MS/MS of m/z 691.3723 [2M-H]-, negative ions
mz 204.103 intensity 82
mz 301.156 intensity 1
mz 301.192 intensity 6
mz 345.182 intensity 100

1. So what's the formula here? C19H26N2O4
2. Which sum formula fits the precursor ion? C38H51N4O8-
3. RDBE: 8
4. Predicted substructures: carboxylic acid, urea, benzene ring, piperidine
5. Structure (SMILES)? O=C(O)c1ccccc1C1CCN(C(=O)NCCC2CCOC2)CC1
6. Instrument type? Bruker timsTOF Pro 2
7. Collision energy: 40 eV
8. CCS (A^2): 258.8
